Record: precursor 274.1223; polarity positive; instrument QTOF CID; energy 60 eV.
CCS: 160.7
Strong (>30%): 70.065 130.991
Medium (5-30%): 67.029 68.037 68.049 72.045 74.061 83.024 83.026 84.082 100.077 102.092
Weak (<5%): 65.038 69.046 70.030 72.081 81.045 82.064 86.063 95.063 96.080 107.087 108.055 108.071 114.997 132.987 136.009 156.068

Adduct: [M+H]+
Formula: C11H19N3O3S
Smiles: CC(C)n1cc(S(=O)(=O)N2CCCOCC2)cn1
